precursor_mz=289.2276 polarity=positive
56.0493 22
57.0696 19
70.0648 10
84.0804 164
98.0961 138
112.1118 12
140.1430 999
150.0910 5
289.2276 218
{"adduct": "[M+H]+", "candidate_formulas": "C18H28N2O (+0.6 ppm), C15H29FN2O2 (-3.4 ppm)", "formula": "C18H28N2O", "fragments": "140.1430 C9H18N+; 98.0961 C6H12N+; 84.0804 C5H10N+", "class": "Carboxylic acids and derivatives / Amino acids, peptides, and analogues", "smiles": "CCCCN1CCCCC1C(=O)Nc1c(C)cccc1C", "name": "Levobupivacaine", "instrument": "Orbitrap ID-X", "collision_energy": "stepped or merged NCE 15/20/30/60"}
